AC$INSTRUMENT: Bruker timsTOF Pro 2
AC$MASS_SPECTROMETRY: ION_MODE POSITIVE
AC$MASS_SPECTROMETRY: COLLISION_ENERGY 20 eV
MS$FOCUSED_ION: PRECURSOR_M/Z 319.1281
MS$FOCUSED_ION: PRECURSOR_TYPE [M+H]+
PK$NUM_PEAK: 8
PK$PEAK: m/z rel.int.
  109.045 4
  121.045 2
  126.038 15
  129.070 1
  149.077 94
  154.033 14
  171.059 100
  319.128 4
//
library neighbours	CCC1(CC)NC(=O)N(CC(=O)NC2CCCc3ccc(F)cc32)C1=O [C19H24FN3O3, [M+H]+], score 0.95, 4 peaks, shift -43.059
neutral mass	318.1202
formula	C17H19FN2OS
precursor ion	C17H20FN2OS+
diagnostic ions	109.045 = fluorobenzyl
smiles	CCc1nc(CC(=O)NC2(c3ccccc3F)CCC2)cs1
